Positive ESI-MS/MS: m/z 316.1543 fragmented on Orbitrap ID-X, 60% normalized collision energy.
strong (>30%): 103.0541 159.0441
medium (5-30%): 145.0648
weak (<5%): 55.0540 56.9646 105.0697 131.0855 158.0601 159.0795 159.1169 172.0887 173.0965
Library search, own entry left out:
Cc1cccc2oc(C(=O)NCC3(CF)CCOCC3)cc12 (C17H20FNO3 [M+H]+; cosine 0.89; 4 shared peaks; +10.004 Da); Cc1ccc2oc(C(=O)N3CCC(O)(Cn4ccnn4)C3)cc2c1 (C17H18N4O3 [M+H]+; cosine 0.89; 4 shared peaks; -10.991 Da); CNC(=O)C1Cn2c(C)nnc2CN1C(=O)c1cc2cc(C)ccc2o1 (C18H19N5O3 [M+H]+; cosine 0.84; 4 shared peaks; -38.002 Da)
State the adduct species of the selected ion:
[M+H]+
Neutral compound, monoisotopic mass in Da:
315.1471
From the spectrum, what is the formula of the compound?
C18H21NO4
SMILES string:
c1(C(=O)N2CC(C)(C)OC3COCC32)cc2c(C)cccc2o1
What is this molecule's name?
rac-(4aR,7aS)-2,2-dimethyl-4-(4-methyl-1-benzofuran-2-carbonyl)-hexahydro-2H-furo[3,4-b][1,4]oxazine
